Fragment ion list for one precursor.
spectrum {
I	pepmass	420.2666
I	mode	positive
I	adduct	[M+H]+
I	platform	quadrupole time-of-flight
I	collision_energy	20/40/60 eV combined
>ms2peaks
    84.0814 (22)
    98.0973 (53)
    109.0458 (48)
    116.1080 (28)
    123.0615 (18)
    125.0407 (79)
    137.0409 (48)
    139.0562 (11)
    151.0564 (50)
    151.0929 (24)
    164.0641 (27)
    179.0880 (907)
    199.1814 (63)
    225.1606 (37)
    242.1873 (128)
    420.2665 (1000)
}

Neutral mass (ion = [M+H]+): 420.2666 - 1.0073 = 419.2593 Da.
Candidate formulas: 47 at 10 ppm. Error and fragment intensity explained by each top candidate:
C23H34FN3O3 +2.2 ppm, 100%
C16H31F2N9O2 +5.8 ppm, 100%
C18H32F3N7O -6.5 ppm, 100%
The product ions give C23H34FN3O3 and C16H31F2N9O2 the same support; formula: C23H34FN3O3 (+2.2 ppm, RDBE 8).
Given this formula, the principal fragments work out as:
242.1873 C12H24N3O2+, loss of C11H11FO
199.1814 C11H23N2O+, loss of C12H12FNO2
179.0880 C11H12FO+, loss of C12H23N3O2
151.0564 C9H8FO+, loss of C14H27N3O2
137.0409 C8H6FO+, loss of C15H29N3O2
125.0407 C7H6FO+, loss of C16H29N3O2
109.0458 C7H6F+, loss of C16H29N3O3; fluorobenzyl
98.0973 C6H12N+, loss of C17H23FN2O3
Fragmentation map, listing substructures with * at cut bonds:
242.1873 *NC(=O)N1CCC(OCCN2CCCC2)CC1
199.1814 *N1CCC(OCCN2CCCC2)CC1
179.0880 *C1CC(C)(C)Oc2cc(F)ccc21
151.0564 *c1ccc(F)cc1OC(*)(C)C
Correct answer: CC1(C)CC(NC(=O)N2CCC(OCCN3CCCC3)CC2)c2ccc(F)cc2O1 with formula C23H34FN3O3
